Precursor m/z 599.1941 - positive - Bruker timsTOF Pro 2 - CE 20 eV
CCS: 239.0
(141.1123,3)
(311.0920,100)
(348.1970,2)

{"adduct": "[2M+Na]+", "neutral_mass": "288.1023", "formula": "C14H13FN4O2", "smiles": "NC(=O)c1ccc(NC(=O)c2cc(C3CC3)[nH]n2)cc1F"}
